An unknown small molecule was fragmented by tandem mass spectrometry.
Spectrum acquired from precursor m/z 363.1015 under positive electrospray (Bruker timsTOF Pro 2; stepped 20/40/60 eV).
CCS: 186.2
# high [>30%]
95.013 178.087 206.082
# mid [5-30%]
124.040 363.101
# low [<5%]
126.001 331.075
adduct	[M+H]+
neutral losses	CH4O (methanol) to 331.075
formula	C17H18N2O5S
smiles	COC(=O)c1sccc1NC(=O)C1CCN(C(=O)c2ccco2)CC1
